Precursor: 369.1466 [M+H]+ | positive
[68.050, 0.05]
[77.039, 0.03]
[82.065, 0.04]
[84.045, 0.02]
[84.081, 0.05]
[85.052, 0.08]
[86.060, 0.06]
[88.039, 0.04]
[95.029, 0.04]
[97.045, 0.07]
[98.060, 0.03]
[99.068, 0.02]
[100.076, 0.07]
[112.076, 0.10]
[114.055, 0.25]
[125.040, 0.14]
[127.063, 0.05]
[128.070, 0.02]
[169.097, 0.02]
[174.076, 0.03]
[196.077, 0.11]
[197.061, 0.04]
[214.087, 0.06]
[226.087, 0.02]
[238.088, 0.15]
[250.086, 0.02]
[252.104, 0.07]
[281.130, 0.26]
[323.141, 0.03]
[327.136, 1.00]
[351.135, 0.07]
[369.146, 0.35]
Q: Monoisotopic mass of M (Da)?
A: 368.1384
Q: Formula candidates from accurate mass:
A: C17H21FN2O6 (+2.6 ppm), C14H26Cl2N4O3 (+3.1 ppm), C14H26Cl2F4N2 (-4.3 ppm), C23H22F2S (-4.6 ppm), C10H24N8O3S2 (-5.3 ppm); 98 CHNOPSFCl formulas within 10 ppm
Q: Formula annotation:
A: C17H21FN2O6
Q: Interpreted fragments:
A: 327.136 C15H20FN2O5+, 281.130 C14H18FN2O3+, 114.055 C5H8NO2+
Q: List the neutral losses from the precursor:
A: C2H2O (ketene) to 327.136
Q: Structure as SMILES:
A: CC(=O)N(CC(=O)O)CC1CN(C(=O)COc2ccccc2F)CCO1
Q: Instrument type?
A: Bruker timsTOF Pro 2
Q: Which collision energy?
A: 20/40/60 eV combined
Q: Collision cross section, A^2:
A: 181.1
